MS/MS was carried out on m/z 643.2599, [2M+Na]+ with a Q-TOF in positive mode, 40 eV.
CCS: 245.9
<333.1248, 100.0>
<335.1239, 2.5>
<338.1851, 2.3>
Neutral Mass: 310.1351
Formula: C15H22N2O3S
